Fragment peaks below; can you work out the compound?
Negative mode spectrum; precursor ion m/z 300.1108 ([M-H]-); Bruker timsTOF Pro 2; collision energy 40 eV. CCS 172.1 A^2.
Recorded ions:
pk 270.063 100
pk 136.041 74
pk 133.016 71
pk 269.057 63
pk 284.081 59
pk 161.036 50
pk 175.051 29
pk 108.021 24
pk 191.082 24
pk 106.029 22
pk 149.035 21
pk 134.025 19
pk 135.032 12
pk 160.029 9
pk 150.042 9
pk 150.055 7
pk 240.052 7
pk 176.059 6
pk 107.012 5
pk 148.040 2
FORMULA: C14H15N5O3
SMILES: COc1ccc(CNc2nc(=O)c3cn[nH]c3[nH]2)cc1OC
NAME: 6-{[(3,4-dimethoxyphenyl)methyl]amino}-1H,4H,7H-pyrazolo[3,4-d]pyrimidin-4-one
